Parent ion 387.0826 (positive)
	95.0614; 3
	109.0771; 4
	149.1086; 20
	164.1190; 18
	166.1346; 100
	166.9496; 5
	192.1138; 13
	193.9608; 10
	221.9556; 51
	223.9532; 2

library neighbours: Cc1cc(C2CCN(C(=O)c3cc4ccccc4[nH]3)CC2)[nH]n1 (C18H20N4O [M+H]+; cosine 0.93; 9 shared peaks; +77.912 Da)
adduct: [M+H]+
formula: C18H19BrN4O
fragments: 221.9556 C9H5BrNO+, 192.1138 C10H14N3O+, 166.1346 C9H16N3+, 164.1190 C9H14N3+, 149.1086 C9H13N2+
smiles: Cc1cc(C2CCN(C(=O)c3cc4ccc(Br)cc4[nH]3)CC2)[nH]n1
instrument: Bruker timsTOF Pro 2
collision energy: 40 eV
ccs: 188.9
